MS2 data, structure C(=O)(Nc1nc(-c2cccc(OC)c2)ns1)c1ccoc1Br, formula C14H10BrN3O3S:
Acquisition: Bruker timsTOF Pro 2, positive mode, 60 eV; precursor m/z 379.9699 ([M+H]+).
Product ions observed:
质荷比 | 相对强度 | 归属
104.934 | 2 | 
106.913 | 7 | 
116.934 | 21 | C3H2Br+
130.913 | 32 | 
172.924 | 100 | C5H2BrO2+
176.901 | 3 | 
